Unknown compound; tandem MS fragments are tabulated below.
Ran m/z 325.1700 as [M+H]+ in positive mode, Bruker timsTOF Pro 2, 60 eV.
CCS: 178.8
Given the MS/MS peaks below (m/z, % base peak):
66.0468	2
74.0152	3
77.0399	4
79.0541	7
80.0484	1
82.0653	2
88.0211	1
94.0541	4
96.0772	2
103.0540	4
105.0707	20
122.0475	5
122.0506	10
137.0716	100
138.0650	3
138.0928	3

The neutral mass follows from [M+H]+ as 325.1700 - 1.0073 = 324.1627 Da.
Accurate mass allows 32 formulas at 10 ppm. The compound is C15H24N4O2S (+2.2 ppm, 6 rings plus double bonds).
Reading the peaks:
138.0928 C8H12NO+, loss of C7H13N3OS
138.0650 C6H8N3O+, loss of C9H17NOS
137.0716 C7H9N2O+, loss of C8H16N2OS
122.0475 C6H6N2O+, loss of C9H19N2OS
94.0541 C5H6N2+, loss of C10H19N2O2S
Note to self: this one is c1c(C(=O)N2CSCC2C(=O)NC(C)(C)C)n[nH]c1C(C)C, C15H24N4O2S.
Can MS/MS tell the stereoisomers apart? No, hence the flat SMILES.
